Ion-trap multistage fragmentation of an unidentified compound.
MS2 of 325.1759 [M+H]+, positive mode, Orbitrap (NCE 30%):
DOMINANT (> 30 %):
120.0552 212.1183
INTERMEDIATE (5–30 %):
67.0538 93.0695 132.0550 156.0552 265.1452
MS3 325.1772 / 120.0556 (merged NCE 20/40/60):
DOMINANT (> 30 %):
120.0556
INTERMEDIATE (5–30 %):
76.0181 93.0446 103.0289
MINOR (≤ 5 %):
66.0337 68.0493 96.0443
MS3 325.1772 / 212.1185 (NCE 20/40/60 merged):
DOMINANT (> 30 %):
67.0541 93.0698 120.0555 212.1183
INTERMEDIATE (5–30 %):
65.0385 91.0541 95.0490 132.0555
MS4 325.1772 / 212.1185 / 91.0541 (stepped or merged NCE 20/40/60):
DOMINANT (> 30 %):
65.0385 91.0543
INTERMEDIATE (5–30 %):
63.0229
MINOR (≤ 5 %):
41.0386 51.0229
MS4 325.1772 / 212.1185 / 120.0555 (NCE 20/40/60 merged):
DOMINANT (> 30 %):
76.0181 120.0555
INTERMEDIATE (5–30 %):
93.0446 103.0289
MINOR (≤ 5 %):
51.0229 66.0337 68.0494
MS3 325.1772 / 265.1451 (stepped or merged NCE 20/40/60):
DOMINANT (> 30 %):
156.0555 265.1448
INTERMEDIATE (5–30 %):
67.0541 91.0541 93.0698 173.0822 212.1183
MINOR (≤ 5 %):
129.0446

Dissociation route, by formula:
C17H21N6O+, minus C11H15N3O gives C6H6N3+
C17H21N6O+, minus C4H7N3O gives C13H14N3+, minus C6H7N3 gives C7H7+
C17H21N6O+, minus C4H7N3O gives C13H14N3+, minus C7H8 gives C6H6N3+
C17H21N6O+, minus CH4N2O gives C16H17N4+
1. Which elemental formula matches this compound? C17H20N6O
2. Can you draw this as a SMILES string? COCc1cn(C2CC3CCC(C2)N3c2ncccc2C#N)nn1
